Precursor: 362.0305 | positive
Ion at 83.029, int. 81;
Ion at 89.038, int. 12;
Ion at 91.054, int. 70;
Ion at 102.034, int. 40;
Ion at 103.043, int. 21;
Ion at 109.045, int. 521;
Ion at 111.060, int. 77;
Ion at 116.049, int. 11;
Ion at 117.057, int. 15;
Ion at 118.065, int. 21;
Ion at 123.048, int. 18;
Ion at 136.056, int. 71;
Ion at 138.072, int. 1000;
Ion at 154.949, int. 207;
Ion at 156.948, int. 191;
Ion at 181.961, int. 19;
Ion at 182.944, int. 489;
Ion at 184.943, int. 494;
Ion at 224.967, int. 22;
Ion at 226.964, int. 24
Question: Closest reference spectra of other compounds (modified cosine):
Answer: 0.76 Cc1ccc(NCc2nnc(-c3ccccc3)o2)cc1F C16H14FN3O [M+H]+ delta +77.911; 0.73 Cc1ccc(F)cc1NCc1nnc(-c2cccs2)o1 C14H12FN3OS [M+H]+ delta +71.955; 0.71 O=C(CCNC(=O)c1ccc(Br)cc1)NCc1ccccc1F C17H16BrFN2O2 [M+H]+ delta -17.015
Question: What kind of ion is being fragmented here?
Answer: [M+H]+
Question: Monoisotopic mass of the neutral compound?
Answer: 361.0226
Question: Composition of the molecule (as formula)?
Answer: C16H13BrFN3O
Question: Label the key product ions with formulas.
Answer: 154.949 C6H4Br+, 138.072 C8H9FN+, 136.056 C8H7FN+, 111.060 C7H8F+, 109.045 C7H6F+
Question: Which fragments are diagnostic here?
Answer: 109.045 = fluorobenzyl
Question: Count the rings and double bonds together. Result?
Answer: 11
Question: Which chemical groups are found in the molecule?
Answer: aniline nitrogen, benzene ring, aryl fluoride, aryl bromide
Question: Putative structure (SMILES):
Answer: Cc1ccc(F)cc1NCc1nnc(-c2ccccc2Br)o1
Question: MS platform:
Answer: Bruker timsTOF Pro 2
Question: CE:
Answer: 60 eV
Question: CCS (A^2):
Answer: 171.4
